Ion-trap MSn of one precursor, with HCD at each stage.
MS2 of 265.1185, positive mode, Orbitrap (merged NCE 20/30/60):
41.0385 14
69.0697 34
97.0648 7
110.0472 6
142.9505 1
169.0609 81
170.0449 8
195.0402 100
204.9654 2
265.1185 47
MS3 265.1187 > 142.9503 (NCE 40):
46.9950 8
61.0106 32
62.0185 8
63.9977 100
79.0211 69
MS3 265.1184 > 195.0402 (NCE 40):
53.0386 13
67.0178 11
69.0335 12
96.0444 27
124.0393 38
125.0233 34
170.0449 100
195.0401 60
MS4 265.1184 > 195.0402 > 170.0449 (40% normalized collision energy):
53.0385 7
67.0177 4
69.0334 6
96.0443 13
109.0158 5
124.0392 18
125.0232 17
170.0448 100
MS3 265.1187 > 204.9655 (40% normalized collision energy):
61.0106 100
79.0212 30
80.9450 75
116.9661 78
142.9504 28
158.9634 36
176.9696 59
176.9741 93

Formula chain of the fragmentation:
C13H17N2O4+ -(C5H10)-> C8H7N2O4+
{"adduct": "[M+H]+", "formula": "C13H16N2O4", "smiles": "COC(=O)c1cnc(NC(=O)C(C)C2CC2)c(O)c1"}
